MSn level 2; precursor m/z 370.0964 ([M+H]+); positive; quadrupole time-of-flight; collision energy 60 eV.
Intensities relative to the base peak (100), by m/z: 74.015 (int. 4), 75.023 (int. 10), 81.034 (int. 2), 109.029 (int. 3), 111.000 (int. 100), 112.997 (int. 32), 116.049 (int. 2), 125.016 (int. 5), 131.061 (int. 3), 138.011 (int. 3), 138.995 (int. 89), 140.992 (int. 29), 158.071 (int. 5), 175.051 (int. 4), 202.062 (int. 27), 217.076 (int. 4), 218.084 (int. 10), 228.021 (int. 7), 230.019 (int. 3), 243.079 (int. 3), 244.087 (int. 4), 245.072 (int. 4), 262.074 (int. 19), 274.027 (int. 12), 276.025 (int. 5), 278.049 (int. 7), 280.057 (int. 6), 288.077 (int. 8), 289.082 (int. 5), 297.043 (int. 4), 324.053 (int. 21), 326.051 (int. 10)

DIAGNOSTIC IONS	125.016 = chlorobenzyl
FORMULA	C19H16ClN3O3
SMILES	O=C(Nc1cc(C(=O)OCC)ccc1-n1ccnc1)c1ccc(Cl)cc1
NAME	ethyl 3-(4-chlorobenzamido)-4-(1H-imidazol-1-yl)benzoate
